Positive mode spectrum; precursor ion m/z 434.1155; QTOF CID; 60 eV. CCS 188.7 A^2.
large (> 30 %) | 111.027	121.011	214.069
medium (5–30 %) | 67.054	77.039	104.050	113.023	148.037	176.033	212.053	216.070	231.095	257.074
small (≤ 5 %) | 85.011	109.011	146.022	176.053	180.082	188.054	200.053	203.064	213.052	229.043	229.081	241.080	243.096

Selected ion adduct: [M+H]+. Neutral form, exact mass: 433.1072. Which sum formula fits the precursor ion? C21H19F3N3O2S+. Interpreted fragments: 257.074 C14H13N2OS+; 231.095 C13H15N2S+; 216.070 C9H10F2N2O2+; 212.053 C13H10NS+; 176.033 C7H5F3NO+; 148.037 C6H5F3N+; 121.011 C7H5S+; 77.039 C6H5+. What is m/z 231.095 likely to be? C13H15N2S+. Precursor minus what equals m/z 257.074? C7H6F3NO. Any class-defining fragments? 77.039 = phenyl. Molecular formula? C21H18F3N3O2S. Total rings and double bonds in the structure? 13. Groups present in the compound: amide, benzene ring, pyridine, thiazole, trifluoromethyl. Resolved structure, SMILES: O=C(Cn1cccc(C(F)(F)F)c1=O)NC1CCCc2nc(-c3ccccc3)sc21.
